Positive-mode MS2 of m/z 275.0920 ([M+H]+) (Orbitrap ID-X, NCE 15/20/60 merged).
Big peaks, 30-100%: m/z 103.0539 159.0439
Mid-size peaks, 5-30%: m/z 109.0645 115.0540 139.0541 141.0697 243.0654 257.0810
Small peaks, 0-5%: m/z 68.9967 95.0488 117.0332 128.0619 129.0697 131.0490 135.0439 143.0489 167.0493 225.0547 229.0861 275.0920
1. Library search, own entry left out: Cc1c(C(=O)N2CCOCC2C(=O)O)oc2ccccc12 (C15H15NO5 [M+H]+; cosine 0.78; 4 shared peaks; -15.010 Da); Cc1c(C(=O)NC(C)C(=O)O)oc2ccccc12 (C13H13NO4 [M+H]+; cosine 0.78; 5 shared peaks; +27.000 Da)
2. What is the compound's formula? C15H14O5
3. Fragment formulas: 257.0810 C15H13O4+, 243.0654 C14H11O4+, 159.0439 C10H7O2+, 141.0697 C11H9+, 139.0541 C11H7+, 115.0540 C9H7+, 109.0645 C7H9O+, 103.0539 C8H7+
4. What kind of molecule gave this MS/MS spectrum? Phenylpropanoids and polyketides / Kavalactones
5. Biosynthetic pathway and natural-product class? Shikimates and Phenylpropanoids / Styrylpyrones / Kavalactones and derivatives
6. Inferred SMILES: COC1=CC(=O)OC(C=Cc2ccc3c(c2)OCO3)C1
7. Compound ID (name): Methysticin
8. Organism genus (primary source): Piper
